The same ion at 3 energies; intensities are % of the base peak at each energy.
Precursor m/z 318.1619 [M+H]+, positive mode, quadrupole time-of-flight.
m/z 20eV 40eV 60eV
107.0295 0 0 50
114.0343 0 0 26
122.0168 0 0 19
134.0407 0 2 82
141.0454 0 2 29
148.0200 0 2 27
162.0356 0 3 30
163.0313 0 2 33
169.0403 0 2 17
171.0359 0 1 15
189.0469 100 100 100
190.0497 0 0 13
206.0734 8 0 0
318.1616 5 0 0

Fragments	189.0469 C10H6FN2O+, 171.0359 C10H4FN2+, 162.0356 C9H5FNO+, 148.0200 C8H3FNO+, 134.0407 C8H5FN+, 107.0295 C7H4F+
Formula	C17H20FN3O2
Smiles	CC1(C)CC(NC(=O)c2c(F)cccc2-n2cccn2)CCO1
